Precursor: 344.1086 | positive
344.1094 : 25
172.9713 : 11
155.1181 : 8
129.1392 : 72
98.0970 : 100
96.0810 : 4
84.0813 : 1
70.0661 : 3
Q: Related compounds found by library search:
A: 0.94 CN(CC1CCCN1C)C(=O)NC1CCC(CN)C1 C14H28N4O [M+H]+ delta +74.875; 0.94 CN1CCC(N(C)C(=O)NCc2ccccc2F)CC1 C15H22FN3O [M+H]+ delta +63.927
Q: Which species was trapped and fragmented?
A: [M+H]+
Q: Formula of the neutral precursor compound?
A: C13H22BrN5O
Q: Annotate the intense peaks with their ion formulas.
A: 172.9713 C5H6BrN2+, 155.1181 C8H15N2O+, 129.1392 C7H17N2+, 98.0970 C6H12N+, 96.0810 C6H10N+
Q: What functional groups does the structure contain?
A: tertiary amine; urea; pyrrolidine; pyrazole; aryl bromide
Q: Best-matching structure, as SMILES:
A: CN(CC1CCCN1C)C(=O)NCc1nn(C)cc1Br
Q: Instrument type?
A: Bruker timsTOF Pro 2
Q: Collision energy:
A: stepped 20/40/60 eV
Q: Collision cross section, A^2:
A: 172.1
